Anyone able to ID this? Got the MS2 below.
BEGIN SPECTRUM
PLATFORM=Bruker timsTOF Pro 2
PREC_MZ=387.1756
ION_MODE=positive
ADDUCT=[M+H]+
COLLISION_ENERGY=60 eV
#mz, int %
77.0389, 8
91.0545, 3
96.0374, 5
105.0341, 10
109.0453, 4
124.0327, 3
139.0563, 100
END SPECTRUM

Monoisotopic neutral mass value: 386.1676
Characteristic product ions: 109.0453 = fluorobenzyl, 91.0545 = benzyl/tropylium, 77.0389 = phenyl
Based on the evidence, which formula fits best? C18H27FN2O4S
Determine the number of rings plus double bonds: 6
Translate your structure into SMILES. COc1ccc(CN2CCC(NS(=O)(=O)CC3CCCO3)CC2)cc1F
